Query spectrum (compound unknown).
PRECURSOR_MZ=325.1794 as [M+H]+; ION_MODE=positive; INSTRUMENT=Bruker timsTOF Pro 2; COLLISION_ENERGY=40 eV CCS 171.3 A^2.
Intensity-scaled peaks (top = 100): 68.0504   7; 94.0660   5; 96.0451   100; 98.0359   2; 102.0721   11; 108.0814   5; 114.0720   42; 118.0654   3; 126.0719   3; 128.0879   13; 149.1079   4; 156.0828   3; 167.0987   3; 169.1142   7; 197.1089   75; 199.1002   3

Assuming [M+H]+, subtracting the adduct gives 325.1794 - 1.0073 = 324.1721 Da for the neutral.
Formula: C14H21FN6O2, +3.5 ppm, RDBE 7 (one of 35 candidates at 10 ppm).
With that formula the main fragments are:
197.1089 C10H14FN2O+, loss of C4H8N4O
169.1142 C9H14FN2+, loss of C5H8N4O2
128.0879 C7H11FN+, loss of C7H11N5O2
114.0720 C6H9FN+, loss of C8H13N5O2
102.0721 C5H9FN+, loss of C9H13N5O2
Substructures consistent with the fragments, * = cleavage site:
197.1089 *CC1CC(F)CN1Cc1cc(C)no1
114.0720 *CC1CC(F)CN1C*
The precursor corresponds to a C14H21FN6O2 species with structure CN(Cc1nc(=O)[nH][nH]1)CC1CC(F)CN1Cc1cc(C)no1.
